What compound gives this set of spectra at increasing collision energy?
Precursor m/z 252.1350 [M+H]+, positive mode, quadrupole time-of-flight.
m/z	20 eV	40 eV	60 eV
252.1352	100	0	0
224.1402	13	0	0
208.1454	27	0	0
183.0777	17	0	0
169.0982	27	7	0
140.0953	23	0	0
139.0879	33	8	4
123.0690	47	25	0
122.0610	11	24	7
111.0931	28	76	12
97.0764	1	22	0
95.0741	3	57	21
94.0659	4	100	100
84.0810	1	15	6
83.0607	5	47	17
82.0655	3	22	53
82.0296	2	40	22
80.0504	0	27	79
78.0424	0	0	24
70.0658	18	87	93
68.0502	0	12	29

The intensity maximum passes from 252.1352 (C12H18N3O3+) at low energy to 94.0659 (C6H8N+) at high energy.
- What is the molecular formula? C12H17N3O3
- Best-matching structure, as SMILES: C1CC1N1CCC(n2nc(CCC)oc2=O)C1=O
